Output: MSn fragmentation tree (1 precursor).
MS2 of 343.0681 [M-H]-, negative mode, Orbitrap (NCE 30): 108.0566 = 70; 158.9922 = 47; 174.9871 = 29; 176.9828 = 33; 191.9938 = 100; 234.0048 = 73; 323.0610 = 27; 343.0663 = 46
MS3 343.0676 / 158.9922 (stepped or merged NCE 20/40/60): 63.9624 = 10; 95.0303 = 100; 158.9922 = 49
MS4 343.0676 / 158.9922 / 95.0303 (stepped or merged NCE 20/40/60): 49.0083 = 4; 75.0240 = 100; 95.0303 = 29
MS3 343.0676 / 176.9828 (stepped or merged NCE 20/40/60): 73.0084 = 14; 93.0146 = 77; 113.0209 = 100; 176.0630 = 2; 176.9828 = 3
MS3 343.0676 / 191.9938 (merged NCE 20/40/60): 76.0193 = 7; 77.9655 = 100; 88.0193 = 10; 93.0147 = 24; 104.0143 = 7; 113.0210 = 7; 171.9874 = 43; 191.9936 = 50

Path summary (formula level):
C13H13F2N4O3S-, minus C7H9FN4O gives C6H4FO2S-, minus O2S gives C6H4F-
C13H13F2N4O3S-, minus C7H10N4O gives C6H3F2O2S-
C13H13F2N4O3S-, minus C7H9N3O gives C6H4F2NO2S-
{"formula": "C13H14F2N4O3S", "smiles": "O=S(=O)(NCC1CCC(c2ncn[nH]2)O1)c1ccc(F)cc1F"}
